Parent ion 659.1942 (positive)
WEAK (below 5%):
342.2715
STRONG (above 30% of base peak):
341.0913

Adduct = [2M+Na]+
Neutral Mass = 318.1016
Formula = C16H15FN2O4
Precursor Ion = C32H30F2N4NaO8+
Fragments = 341.0913 C16H15FN2NaO4+
Instrument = Bruker timsTOF Pro 2
Collision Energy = 20 eV
Ccs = 232.1
